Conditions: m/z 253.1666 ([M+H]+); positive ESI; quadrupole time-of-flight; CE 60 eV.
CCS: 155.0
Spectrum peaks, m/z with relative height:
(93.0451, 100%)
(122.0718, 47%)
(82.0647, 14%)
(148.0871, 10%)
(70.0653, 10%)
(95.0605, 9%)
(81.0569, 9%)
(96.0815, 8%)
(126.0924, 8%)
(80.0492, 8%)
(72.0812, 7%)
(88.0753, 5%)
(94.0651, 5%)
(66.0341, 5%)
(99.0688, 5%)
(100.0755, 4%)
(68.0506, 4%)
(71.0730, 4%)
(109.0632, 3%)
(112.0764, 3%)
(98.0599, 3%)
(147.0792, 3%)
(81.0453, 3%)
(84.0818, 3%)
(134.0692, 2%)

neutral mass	252.1586
formula	C12H20N4O2
rdbe	5
groups	alcohol, tertiary amine, aniline nitrogen, morpholine, pyrimidine
smiles	Cc1cnc(NCC2(CO)COCCN2C)nc1
